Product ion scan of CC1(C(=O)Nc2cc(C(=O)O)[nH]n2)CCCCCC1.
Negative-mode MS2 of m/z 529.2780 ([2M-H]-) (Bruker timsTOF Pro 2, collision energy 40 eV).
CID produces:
264.135	100	C13H18N3O3-
220.146	40	C12H18N3O-
179.119	17
154.124	10	C9H16NO-
65.015	3	C3HN2-
Collision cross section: 247.9
